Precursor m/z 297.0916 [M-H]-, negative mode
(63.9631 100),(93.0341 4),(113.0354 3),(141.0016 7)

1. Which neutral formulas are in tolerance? C13H18N2O4S (+0.5 ppm), C12H16FN4O2P (-2.1 ppm), C14H14N6S (-4.0 ppm), C11H23O5PS (-5.0 ppm), C9H20ClN4O3P (+9.1 ppm); 45 CHNOPSFCl formulas within 10 ppm
2. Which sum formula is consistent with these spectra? C13H18N2O4S
3. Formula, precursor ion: C13H17N2O4S-
4. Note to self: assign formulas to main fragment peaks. 141.0016 C6H5O2S-; 63.9631 O2S-
5. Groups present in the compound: amide; sulfone; benzene ring
6. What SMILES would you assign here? CCCS(=O)(=O)c1ccccc1C(=O)NC(C)C(N)=O
7. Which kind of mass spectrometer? Bruker timsTOF Pro 2
8. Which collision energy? 60 eV
9. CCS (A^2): 165.4
